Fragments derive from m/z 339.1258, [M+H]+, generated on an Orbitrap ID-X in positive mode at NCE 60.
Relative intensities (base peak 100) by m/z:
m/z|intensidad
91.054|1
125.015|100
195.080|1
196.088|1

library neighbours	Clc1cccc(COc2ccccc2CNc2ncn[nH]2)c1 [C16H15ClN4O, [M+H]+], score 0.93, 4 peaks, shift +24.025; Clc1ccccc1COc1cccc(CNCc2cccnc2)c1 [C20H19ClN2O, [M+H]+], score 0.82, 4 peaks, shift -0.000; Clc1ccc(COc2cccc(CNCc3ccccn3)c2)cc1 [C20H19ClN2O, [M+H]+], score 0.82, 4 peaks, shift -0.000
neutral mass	338.1186
formula	C20H19ClN2O
fragments	125.015 C7H6Cl+
smiles	Clc1ccccc1COc1ccccc1CNCc1ccncc1
name	1-{2-[(2-chlorobenzyl)oxy]phenyl}-N-(pyridin-4-ylmethyl)methanamine
